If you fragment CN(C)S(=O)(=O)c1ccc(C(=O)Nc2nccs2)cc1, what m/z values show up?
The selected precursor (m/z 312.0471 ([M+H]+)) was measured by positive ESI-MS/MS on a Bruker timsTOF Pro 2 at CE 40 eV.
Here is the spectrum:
77.038 (31, C6H5+), 92.016 (131, C2H6NOS+), 105.033 (28, C7H5O+), 105.057 (23), 120.081 (97), 148.076 (999), 212.038 (199, C9H10NO3S+)
CCS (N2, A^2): 174.2
